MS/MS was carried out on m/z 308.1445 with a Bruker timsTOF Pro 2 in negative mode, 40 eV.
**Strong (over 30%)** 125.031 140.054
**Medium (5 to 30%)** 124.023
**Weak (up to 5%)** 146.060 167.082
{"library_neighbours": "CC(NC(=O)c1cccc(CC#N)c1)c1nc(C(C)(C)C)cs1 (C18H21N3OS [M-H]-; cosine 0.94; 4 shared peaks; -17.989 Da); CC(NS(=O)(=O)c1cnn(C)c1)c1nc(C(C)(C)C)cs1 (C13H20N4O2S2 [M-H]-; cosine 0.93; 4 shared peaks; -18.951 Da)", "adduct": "[M-H]-", "candidate_formulas": "C13H17F2N7 (+1.4 ppm), C15H23N3O2S (+2.2 ppm), C13H25FNO4P (+4.1 ppm), C11H23N3O7 (-5.9 ppm), C8H20FN9OS (+7.2 ppm); 26 CHNOPSFCl formulas within 10 ppm", "formula": "C15H23N3O2S", "fragments": "140.054 C7H10NS-; 125.031 C6H7NS-; 124.023 C6H6NS-", "rdbe": "6", "smiles": "CC(NC(=O)C1CCCC(=O)N1)c1nc(C(C)(C)C)cs1"}
